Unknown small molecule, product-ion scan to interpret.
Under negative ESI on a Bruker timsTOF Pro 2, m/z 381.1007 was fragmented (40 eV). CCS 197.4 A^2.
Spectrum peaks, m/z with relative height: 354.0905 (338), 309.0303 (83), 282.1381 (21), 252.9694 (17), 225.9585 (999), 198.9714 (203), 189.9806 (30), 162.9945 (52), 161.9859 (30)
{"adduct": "[M-H]-", "formula": "C16H20Cl2N6O", "name": "2-(aminomethyl)-N-[1-(3,5-dichloropyridin-2-yl)-1H-pyrazol-4-yl]-3-methylpiperidine-1-carboxamide", "smiles": "c1(NC(=O)N2CCCC(C)C2CN)cnn(-c2ncc(Cl)cc2Cl)c1"}
